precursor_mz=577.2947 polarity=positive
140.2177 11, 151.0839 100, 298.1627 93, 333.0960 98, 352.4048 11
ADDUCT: [2M+Na]+
FORMULA: C13H19N5O2
GROUPS: amide; pyrazole
SMILES: Cc1nc(C(C)NC(=O)c2c[nH]nc2C(C)(C)C)no1
NAME: 3-tert-butyl-N-[1-(5-methyl-1,2,4-oxadiazol-3-yl)ethyl]-1H-pyrazole-4-carboxamide
INSTRUMENT: Bruker timsTOF Pro 2
COLLISION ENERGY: 60 eV
CCS: 240.2
